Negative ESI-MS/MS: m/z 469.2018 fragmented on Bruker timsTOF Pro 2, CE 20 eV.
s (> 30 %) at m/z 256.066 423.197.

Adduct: [M+HCOO]-
Neutral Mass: 424.2032
Candidate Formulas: C21H32N2O5S (+1.0 ppm), C21H30ClFN4O2 (-1.3 ppm), C22H28N6OS (-2.2 ppm), C23H34Cl2N2O (-2.9 ppm), C17H33F5N2S2 (+7.2 ppm); 121 CHNOPSFCl formulas within 10 ppm
Formula: C21H32N2O5S
Fragments: 423.197 C21H31N2O5S-; 256.066 C11H14NO4S-
Smiles: CCN(CC)S(=O)(=O)c1ccc(C(=O)OCC(=O)NC2CCCC(C)C2C)cc1
